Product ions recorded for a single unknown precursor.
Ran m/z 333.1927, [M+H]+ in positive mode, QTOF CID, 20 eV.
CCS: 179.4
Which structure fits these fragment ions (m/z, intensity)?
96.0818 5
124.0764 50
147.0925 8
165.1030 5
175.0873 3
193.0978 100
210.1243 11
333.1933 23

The [M+H]+ assignment implies a neutral mass of 333.1927 - 1.0073 = 332.1854 Da.
Within 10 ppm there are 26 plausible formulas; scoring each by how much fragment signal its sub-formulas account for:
C17H24N4O3 +1.8 ppm, 97%
C11H25N8O2P +4.9 ppm, 96%
C10H21FN10O2 +6.4 ppm, 96%
Taking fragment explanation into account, C17H24N4O3 ranks highest (+1.8 ppm; RDBE 8).
So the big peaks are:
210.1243 C10H16N3O2+, loss of C7H9NO
193.0978 C10H13N2O2+, loss of C7H12N2O
165.1030 C9H13N2O+, loss of C8H12N2O2
147.0925 C9H11N2+, loss of C8H14N2O3
124.0764 C7H10NO+, loss of C10H15N3O2
Explained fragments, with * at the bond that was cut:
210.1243 *NC(=O)c1cn(C)nc1C1CCOCC1
193.0978 *C(=O)c1cn(C)nc1C1CCOCC1
165.1030 *c1cn(C)nc1C1CCOCC1
124.0764 *C1CC(=O)N(C2CC2)C1
Formula C17H24N4O3 - structure Cn1cc(C(=O)NC2CC(=O)N(C3CC3)C2)c(C2CCOCC2)n1.
